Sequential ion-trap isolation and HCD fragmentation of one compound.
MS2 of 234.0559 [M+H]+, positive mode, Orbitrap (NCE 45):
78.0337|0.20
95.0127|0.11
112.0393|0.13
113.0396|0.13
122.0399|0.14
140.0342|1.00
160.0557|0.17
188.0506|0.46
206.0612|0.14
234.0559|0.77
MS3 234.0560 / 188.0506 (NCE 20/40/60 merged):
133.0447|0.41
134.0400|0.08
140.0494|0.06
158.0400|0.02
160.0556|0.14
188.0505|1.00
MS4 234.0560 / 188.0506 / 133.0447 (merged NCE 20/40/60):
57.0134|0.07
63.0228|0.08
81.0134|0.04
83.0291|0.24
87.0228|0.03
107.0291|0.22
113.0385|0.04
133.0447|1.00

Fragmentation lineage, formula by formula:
C12H9FNO3+, minus CH2O2 gives C11H7FNO+, minus C2HNO gives C9H6F+
What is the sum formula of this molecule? C12H8FNO3. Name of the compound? 1-(3-fluorophenyl)-6-oxo-1,6-dihydropyridine-3-carboxylic acid. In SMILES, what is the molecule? O=C(O)c1ccc(=O)n(-c2cccc(F)c2)c1.
